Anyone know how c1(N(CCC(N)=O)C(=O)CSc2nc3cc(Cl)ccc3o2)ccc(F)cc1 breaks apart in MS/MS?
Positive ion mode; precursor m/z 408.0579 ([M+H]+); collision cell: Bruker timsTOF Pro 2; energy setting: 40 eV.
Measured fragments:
111.000 6 / 124.056 7 / 136.057 2 / 138.011 6 / 148.056 26 / 154.006 12 / 166.007 3 / 166.067 2 / 197.978 100 / 206.062 13 / 225.973 48 / 319.011 3
Ion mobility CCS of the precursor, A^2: 189.2
